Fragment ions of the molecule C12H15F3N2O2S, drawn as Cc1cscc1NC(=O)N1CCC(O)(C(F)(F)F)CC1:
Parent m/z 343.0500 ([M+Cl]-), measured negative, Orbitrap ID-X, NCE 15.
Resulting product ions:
strong (>30%): 343.048 307.073 206.972
medium (5-30%): 187.952 204.040
